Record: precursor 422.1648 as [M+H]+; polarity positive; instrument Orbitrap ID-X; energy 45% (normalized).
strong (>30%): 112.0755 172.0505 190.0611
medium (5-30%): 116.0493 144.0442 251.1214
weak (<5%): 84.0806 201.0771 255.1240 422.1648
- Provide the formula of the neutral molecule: C22H23N5O2S
- Assign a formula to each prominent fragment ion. 251.1214 C13H19N2OS+; 172.0505 C9H6N3O+; 144.0442 C9H6NO+; 116.0493 C8H6N+; 112.0755 C6H10NO+; 84.0806 C5H10N+
- Which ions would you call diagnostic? 84.0806 = tetrahydropyridinium (piperidine type)
- SMILES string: CSc1cccc(NC(=O)C2CCN(C(=O)c3cc(-c4ccncc4)n[nH]3)CC2)c1
- Which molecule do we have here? N-[3-(METHYLSULFANYL)PHENYL]-1-[5-(PYRIDIN-4-YL)-1H-PYRAZOLE-3-CARBONYL]PIPERIDINE-4-CARBOXAMIDE
